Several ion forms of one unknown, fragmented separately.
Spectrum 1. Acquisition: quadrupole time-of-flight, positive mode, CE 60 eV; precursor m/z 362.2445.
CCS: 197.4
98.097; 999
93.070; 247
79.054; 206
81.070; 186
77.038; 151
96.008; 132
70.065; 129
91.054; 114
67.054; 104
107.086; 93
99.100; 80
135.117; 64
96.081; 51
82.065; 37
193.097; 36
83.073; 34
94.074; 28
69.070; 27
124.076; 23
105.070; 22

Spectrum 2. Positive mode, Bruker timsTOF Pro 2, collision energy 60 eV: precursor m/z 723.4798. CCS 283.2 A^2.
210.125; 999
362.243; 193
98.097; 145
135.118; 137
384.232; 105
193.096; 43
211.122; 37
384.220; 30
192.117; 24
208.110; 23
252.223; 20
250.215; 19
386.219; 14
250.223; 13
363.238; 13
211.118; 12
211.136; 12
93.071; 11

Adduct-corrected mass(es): 361.2372 from 362.2445 as [M+H]+, 361.2363 from 723.4798 as [2M+H]+.
- Determine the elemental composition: C20H31N3O3
- Major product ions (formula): from the [2M+H]+ precursor, 362.243 C20H32N3O3+; 210.125 C10H16N3O2+; 193.096 C10H13N2O2+; 135.118 C10H15+; 98.097 C6H12N+
- Canonical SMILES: CC1C(NC(=O)c2ccon2)CCCN1C(=O)CCCC1CCCCC1
